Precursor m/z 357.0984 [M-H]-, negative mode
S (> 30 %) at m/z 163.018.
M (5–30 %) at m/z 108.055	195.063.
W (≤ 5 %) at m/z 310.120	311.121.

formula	C15H14F4N4O2
rdbe	9
smiles	O=C(NCC1CCOC1c1ncn[nH]1)c1ccc(F)cc1C(F)(F)F
instrument	Bruker timsTOF Pro 2
collision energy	40 eV
ccs	180.5
